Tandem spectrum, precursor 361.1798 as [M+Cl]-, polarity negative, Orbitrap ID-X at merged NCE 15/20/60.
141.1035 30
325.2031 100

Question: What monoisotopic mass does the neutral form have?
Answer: 326.2107
Question: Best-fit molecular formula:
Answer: C19H26N4O
Question: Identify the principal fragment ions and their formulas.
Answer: 325.2031 C19H25N4O-, 141.1035 C7H13N2O-
Question: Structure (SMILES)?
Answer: C(CC1CCNC1)C(=O)NC(CC)c1ncc(-c2ccccc2)[nH]1
